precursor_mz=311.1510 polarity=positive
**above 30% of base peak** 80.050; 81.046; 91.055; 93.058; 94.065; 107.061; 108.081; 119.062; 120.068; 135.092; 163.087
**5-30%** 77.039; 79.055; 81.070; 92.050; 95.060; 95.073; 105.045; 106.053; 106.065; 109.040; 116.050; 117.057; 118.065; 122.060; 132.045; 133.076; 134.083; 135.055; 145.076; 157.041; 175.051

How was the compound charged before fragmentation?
[M+H]+
If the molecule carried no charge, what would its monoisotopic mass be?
310.1430
What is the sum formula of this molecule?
C17H18N4O2
Can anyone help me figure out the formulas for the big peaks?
163.087 C9H11N2O+; 135.092 C8H11N2+; 93.058 C6H7N+
Are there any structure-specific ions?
91.055 = benzyl/tropylium; 77.039 = phenyl
Groups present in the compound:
amide, lactam, benzene ring, pyrazole
Assigned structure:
O=C1NCc2ccc(NC(=O)c3n[nH]c4c3CCCCC4)cc21
Which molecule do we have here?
N-(3-oxo-2,3-dihydro-1H-isoindol-5-yl)-1H,4H,5H,6H,7H,8H-cyclohepta[c]pyrazole-3-carboxamide
Instrument:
Bruker timsTOF Pro 2
Energy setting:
60 eV
CCS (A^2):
183.7
